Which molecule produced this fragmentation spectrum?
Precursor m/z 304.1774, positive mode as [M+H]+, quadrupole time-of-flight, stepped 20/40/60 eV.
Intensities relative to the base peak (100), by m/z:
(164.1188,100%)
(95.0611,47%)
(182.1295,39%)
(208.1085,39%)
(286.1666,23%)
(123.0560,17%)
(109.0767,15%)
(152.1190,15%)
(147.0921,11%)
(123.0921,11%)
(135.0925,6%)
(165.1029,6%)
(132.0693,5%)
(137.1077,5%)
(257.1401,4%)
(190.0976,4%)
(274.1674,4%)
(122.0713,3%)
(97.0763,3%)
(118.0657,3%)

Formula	C15H21N5O2
Smiles	Cc1cc(CC(=O)NC2CCOC2c2cnn(C)c2C)n[nH]1
Name	N-[(2R,3S)-2-(1,5-dimethyl-1H-pyrazol-4-yl)oxolan-3-yl]-2-(5-methyl-1H-pyrazol-3-yl)acetamide
